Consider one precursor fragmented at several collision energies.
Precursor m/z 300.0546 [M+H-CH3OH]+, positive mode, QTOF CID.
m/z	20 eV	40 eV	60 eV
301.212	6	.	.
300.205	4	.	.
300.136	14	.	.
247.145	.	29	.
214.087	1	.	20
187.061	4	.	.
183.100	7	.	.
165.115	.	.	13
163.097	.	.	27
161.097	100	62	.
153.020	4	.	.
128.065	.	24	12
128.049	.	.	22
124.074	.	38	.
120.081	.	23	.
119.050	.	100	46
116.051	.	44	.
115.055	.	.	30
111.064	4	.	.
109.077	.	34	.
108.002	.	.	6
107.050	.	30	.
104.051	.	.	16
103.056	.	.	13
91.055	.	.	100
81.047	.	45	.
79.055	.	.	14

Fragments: 119.050 C8H7O+, 115.055 C9H7+, 107.050 C7H7O+, 91.055 C7H7+
Formula: C13H17NO7S
Smiles: COC(=O)c1cccc(S(=O)(=O)NCC(C)(O)C(=O)O)c1C
Name: 2-hydroxy-3-[3-(methoxycarbonyl)-2-methylbenzenesulfonamido]-2-methylpropanoic acid
